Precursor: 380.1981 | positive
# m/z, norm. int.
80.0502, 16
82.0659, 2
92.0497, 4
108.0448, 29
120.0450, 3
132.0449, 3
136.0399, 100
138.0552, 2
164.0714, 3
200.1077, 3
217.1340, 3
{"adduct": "[M+H]+", "formula": "C22H25N3O3", "precursor_ion": "C22H26N3O3+", "fragments": "136.0399 C7H6NO2+; 120.0450 C7H6NO+; 108.0448 C6H6NO+; 92.0497 C6H6N+; 80.0502 C5H6N+", "smiles": "c1cc(C(=O)N2CCC(C3C(=O)Nc4ccccc43)CC2)c(OCC)nc1C", "instrument": "Bruker timsTOF Pro 2", "collision_energy": "60 eV", "ccs": "194.5"}
